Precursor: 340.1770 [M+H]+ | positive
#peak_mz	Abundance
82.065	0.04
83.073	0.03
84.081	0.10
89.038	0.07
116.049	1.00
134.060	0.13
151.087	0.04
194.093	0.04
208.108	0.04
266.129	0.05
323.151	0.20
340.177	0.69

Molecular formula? C18H21N5O2. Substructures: primary amine, nitrile, benzene ring, piperidine, pyrimidine. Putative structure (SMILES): Cn1c(=O)cc(N2CCCC(N)C2)n(Cc2ccccc2C#N)c1=O. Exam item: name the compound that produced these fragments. Alogliptin. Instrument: Orbitrap ID-X. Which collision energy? merged NCE 15/20/60.
